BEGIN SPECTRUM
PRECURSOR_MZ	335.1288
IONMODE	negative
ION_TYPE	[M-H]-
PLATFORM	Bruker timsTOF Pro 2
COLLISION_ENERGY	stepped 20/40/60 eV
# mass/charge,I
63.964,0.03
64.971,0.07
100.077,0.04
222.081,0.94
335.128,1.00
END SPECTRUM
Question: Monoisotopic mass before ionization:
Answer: 336.1355
Question: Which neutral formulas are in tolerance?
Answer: C11H24ClF3N4S (-0.5 ppm), C12H22FN4O4P (-0.6 ppm), C13H24N2O6S (+1.7 ppm), C19H19F3O2 (+7.0 ppm), C17H16N6O2 (+7.7 ppm); 63 CHNOPSFCl formulas within 10 ppm
Question: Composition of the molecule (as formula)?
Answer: C13H24N2O6S
Question: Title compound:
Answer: 1-[(2-methoxyethyl)(oxan-4-yl)sulfamoyl]pyrrolidine-2-carboxylic acid
Question: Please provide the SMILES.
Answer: COCCN(C1CCOCC1)S(=O)(=O)N1CCCC1C(=O)O
